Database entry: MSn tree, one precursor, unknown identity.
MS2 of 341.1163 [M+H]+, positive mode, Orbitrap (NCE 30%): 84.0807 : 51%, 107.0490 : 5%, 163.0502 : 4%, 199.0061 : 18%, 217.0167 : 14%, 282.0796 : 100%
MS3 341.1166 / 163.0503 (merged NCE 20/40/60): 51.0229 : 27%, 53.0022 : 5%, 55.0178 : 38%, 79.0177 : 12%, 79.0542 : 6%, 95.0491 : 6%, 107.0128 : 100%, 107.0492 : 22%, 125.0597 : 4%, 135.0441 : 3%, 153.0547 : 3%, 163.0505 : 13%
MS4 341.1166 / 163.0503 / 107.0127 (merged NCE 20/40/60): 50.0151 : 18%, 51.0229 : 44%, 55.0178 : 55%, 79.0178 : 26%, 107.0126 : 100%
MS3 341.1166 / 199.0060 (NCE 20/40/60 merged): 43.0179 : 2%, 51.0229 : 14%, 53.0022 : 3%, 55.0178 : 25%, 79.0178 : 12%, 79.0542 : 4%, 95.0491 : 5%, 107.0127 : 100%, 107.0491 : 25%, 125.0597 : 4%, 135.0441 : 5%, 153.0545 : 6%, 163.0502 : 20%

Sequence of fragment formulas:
C15H21N2O5S+, minus C7H14N2O gives C8H7O4S+
What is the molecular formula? C15H20N2O5S. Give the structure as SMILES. C1CCC(C(=O)NC)N(S(=O)(=O)c2cccc3c2OCCO3)C1.
